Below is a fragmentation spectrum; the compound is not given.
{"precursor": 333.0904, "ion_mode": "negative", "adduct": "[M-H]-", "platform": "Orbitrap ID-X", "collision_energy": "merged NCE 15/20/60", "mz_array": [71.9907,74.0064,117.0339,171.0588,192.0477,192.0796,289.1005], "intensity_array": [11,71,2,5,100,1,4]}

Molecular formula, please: C16H18N2O4S. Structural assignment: CC1(C)SC2C(NC(=O)Cc3ccccc3)C(=O)N2C1C(=O)O. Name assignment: penicillin g. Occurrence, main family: Trichocomaceae.
